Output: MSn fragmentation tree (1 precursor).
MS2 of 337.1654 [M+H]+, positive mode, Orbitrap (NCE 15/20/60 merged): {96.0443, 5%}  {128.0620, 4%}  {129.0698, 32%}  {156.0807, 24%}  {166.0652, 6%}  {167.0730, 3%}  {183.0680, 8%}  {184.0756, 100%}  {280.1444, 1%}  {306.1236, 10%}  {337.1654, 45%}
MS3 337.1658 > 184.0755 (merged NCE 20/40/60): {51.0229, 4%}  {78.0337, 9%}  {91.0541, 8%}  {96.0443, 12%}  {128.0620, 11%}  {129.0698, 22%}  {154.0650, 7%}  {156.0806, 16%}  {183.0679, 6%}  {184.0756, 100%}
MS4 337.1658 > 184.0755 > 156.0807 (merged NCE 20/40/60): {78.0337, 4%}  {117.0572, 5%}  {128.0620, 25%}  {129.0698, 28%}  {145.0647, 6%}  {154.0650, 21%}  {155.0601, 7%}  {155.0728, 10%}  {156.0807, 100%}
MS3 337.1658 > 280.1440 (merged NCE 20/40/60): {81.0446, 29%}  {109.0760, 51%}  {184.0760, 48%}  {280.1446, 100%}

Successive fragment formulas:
C19H21N4O2+ -(C7H11N3O)-> C12H10NO+ -(CO)-> C11H10N+
FORMULA	C19H20N4O2
NAME	1-ETHYL-N-METHYL-N-[(2-PHENOXYPYRIDIN-3-YL)METHYL]-1H-PYRAZOLE-3-CARBOXAMIDE
SMILES	CCn1ccc(C(=O)N(C)Cc2cccnc2Oc2ccccc2)n1
